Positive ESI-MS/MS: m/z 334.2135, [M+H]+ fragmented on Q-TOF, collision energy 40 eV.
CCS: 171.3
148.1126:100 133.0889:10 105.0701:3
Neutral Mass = 333.2052
Candidate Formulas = C16H32NO4P (-2.0 ppm), C17H32ClNO3 (-2.5 ppm), C18H27N3O3 (+2.9 ppm), C11H24FN9O2 (+7.6 ppm); 18 CHNOPSFCl formulas within 10 ppm
Formula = C18H27N3O3
Fragments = 148.1126 C10H14N+, 133.0889 C9H11N+
Smiles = COC(=O)N1CCCN(C(=O)C(Cc2ccccc2)N(C)C)CC1
Name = methyl 4-[2-(dimethylamino)-3-phenylpropanoyl]-1,4-diazepane-1-carboxylate
